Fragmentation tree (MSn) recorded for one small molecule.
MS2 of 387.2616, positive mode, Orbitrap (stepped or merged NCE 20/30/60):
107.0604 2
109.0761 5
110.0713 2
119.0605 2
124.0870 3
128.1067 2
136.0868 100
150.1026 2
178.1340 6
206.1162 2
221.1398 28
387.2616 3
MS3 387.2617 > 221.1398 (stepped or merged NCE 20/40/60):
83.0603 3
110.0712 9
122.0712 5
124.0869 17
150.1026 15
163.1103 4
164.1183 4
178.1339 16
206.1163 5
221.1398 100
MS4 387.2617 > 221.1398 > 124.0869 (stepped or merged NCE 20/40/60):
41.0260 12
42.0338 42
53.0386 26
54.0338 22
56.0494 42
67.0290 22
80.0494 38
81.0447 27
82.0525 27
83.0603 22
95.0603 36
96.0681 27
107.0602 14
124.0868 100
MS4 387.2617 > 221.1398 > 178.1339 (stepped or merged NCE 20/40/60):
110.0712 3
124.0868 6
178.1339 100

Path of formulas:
C19H31N8O+ -(C8H14N4)-> C11H17N4O+ -(C5H7NO)-> C6H10N3+
C19H31N8O+ -(C8H14N4)-> C11H17N4O+ -(CHNO)-> C10H16N3+
Question: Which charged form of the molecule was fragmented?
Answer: [M+H]+
Question: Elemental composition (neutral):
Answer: C19H30N8O
Question: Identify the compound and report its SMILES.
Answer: Cc1cc(N2CCCC(NC(=O)N(C)Cc3cnc(N(C)C)nc3)C2)n(C)n1
